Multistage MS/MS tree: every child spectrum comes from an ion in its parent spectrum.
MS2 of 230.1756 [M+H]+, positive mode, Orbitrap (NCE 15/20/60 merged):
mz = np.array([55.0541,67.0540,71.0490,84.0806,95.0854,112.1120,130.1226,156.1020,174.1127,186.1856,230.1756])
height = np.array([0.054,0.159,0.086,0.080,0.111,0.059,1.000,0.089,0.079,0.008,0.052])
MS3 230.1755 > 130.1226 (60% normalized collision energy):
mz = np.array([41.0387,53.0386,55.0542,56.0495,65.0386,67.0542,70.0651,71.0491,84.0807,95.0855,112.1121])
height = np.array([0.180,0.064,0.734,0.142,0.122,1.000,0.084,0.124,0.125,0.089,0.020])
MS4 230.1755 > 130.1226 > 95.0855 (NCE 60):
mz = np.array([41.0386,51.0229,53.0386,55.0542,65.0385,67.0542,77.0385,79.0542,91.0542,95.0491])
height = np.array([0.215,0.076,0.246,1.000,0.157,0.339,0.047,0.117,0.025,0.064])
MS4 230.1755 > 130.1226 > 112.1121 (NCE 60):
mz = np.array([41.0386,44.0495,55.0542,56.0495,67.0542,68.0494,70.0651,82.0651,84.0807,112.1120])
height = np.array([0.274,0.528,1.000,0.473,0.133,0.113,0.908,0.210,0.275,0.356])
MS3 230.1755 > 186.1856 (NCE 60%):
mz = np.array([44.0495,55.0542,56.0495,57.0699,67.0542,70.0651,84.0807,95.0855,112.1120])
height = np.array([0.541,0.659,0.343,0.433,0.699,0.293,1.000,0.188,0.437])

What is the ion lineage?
C12H24NO3+ -(C5H8O2)-> C7H16NO+ -(H5NO)-> C7H11+
C12H24NO3+ -(C5H8O2)-> C7H16NO+ -(H2O)-> C7H14N+
C12H24NO3+ -(CO2)-> C11H24NO+
Provide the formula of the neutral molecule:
C12H23NO3
What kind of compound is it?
Piperidines / Piperidinecarboxylic acids and derivatives
Resolved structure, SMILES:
N1(C(=O)OC(C)CC)CCCCC1CCO
Name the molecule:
Icaridin
